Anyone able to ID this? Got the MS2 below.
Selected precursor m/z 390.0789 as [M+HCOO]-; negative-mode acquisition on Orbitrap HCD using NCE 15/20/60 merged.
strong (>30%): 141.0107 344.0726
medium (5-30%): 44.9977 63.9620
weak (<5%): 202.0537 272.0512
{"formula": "C15H20ClNO4S", "smiles": "O=C(NC1CCS(=O)(=O)CC1)C(C)Oc1cc(C)ccc1Cl"}
